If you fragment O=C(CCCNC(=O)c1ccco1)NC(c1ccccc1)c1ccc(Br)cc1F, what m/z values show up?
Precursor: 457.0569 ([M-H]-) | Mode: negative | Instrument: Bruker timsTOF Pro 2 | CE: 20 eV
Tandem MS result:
110.0241 8 C5H4NO2-; 177.0655 42 C9H9N2O2-; 260.9928 10; 284.9800 71 C14H8BrNO-; 299.0073 13 C16H12BrO-; 410.0405 9; 437.0506 100 C22H18BrN2O3-; 457.0567 24 C22H19BrFN2O3-
